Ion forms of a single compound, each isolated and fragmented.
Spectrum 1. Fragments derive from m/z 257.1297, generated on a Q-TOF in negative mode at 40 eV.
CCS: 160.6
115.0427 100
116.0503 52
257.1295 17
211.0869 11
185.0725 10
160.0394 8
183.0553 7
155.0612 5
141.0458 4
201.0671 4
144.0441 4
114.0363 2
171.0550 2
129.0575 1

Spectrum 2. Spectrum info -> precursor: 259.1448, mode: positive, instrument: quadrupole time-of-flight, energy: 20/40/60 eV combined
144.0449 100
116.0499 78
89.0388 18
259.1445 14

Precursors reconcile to 258.1370 from 257.1297 as [M-H]-; 258.1375 from 259.1448 as [M+H]+.
formula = C15H18N2O2
fragments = from the [M+H]+ precursor, 144.0449 C9H6NO+; 116.0499 C8H6N+
name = 4-(2,3-dimethylmorpholine-4-carbonyl)-1H-indole
smiles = CC1OCCN(C(=O)c2cccc3[nH]ccc23)C1C
